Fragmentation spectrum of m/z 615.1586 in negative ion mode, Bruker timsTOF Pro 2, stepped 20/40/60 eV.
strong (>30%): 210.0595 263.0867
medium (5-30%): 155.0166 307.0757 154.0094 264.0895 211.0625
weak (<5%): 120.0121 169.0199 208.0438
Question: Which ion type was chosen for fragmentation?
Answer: [2M-H]-
Question: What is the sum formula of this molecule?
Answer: C14H16N2O4S
Question: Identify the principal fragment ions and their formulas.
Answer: 307.0757 C14H15N2O4S-; 210.0595 C10H12NO2S-; 155.0166 C7H7O2S-; 120.0121 C3H6NO2S-
Question: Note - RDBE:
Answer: 8
Question: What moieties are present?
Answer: carboxylic acid, nitrile, sulfonamide, benzene ring
Question: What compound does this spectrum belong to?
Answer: 2-{3-[(2-cyanoethyl)(prop-2-en-1-yl)sulfamoyl]phenyl}acetic acid
Question: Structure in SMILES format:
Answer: C=CCN(CCC#N)S(=O)(=O)c1cccc(CC(=O)O)c1
